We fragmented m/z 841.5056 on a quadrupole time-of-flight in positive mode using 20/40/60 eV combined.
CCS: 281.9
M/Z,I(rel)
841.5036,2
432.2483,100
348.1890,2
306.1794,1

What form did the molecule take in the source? [2M+Na]+. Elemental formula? C21H35N3O5. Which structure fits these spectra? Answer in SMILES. CN(C)C(=O)C1CN(C(=O)CC2(O)CCCC2)CCN1C(=O)CC1(O)CCCC1.
